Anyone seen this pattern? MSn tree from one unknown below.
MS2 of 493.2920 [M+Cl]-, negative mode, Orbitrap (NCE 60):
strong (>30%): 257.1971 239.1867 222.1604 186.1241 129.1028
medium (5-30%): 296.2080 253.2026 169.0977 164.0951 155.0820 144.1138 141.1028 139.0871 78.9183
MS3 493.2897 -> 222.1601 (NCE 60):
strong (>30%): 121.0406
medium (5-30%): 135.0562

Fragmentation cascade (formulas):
C21H42ClN6O5- -(C9H22ClN3O4)-> C12H20N3O-
From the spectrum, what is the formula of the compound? C21H42N6O5
2D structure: O=C(NC(CCCCN)C(=O)NC(CC(C)C)C(N)=O)C(CO)NC(=O)C(N)CC(C)C
Name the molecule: LSKL, Inhibitor of Thrombospondin (TSP-1)
